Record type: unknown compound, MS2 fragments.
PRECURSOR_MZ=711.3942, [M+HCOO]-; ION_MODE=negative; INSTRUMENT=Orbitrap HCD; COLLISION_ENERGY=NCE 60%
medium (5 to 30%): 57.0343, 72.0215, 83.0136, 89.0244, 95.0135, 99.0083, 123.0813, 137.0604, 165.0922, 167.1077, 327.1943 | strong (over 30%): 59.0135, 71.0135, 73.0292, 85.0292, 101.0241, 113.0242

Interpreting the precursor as [M+HCOO]- gives M = 711.3942 - 44.9982, i.e. 666.3960 Da.
Searched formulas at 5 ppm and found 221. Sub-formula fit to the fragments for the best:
C33H58N6O4S2 -0.1 ppm, 100%
C34H57F3O9 +0.8 ppm, 100%
C33H50N10O5 -0.9 ppm, 100%
C36H58O11 -2.9 ppm, 97%
Tie-break: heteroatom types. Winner C36H58O11 (-2.9 ppm, RDBE 8); runner-up C34H57F3O9 needs more element kinds.
Fragment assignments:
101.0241 C4H5O3-, loss of C33H54O10
85.0292 C4H5O2-, loss of C33H54O11
73.0292 C3H5O2-, loss of C34H54O11
71.0135 C3H3O2-, loss of C34H56O11
59.0135 C2H3O2-, loss of C35H56O11; acetate or sugar cross-ring ion
Substructures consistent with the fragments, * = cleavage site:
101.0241 *C(O)C(O)C(*)CO
85.0292 *CC(O)C(*)(C)O
Assigned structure CC(C)=CCC(O)C(C)(O)C1C(O)CC2(C)C3CC=C4C(CC(O)C(OC5OC(CO)C(O)C(O)C5O)C4(C)C)C3(C)C(=O)CC12C; molecular formula C36H58O11.
Compound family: Lipids and lipid-like molecules > Steroids and steroid derivatives > Steroidal glycosides
